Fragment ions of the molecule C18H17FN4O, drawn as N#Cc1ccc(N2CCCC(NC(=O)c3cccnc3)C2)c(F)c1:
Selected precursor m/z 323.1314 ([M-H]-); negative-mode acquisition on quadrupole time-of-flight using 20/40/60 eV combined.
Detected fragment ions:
78.0355 <8> 115.0301 <9> [C7H3N2-] 121.0409 <11> [C6H5N2O-] 135.0368 <52> [C7H4FN2-] 168.0566 <3> [C10H6N3-]
198.1038 <49> [C12H12N3-] 303.1261 <6> [C18H15N4O-] 323.1316 <100> [C18H16FN4O-]
CCS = 178.5
